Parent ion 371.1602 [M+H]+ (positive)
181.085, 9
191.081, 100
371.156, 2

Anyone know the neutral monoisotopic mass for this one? 370.1529. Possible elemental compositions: C20H22N2O5 (+0.1 ppm), C15H22F4N2O4 (+3.7 ppm), C15H23ClF4N4 (-4.9 ppm); 44 CHNOPSFCl formulas within 5 ppm. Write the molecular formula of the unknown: C20H22N2O5. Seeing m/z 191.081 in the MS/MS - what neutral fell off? C10H12O3. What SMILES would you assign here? COc1ccc(C(=O)CCNc2ccc3c(c2)OC(C)C(=O)N3)cc1OC. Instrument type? Orbitrap ID-X. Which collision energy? 20% (normalized).
